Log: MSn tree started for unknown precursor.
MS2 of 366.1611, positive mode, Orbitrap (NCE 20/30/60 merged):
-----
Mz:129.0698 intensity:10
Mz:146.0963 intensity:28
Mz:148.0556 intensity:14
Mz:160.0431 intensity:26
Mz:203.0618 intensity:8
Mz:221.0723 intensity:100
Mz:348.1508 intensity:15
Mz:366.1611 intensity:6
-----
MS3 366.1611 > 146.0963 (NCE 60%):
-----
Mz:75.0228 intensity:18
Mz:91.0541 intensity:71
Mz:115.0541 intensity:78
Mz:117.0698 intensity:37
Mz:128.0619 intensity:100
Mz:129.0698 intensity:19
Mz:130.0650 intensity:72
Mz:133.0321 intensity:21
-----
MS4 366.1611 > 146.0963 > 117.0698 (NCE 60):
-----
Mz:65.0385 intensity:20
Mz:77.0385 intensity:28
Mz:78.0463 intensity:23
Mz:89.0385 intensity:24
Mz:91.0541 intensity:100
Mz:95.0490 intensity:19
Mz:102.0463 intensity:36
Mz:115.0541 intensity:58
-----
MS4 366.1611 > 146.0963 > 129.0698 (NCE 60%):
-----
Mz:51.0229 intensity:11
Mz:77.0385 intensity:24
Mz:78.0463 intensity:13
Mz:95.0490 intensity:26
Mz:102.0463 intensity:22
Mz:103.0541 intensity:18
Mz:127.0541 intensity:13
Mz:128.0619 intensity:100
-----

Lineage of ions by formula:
C21H21FN3O2+ -(C11H9FN2O2)-> C10H12N+ -(CH3N)-> C9H9+
C21H21FN3O2+ -(C11H9FN2O2)-> C10H12N+ -(H3N)-> C10H9+
How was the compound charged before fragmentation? [M+H]+. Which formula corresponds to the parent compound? C21H20FN3O2. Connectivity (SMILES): Cc1cc(F)ccc1-n1ccc(C(=O)N2CCc3ccccc3C2CO)n1.
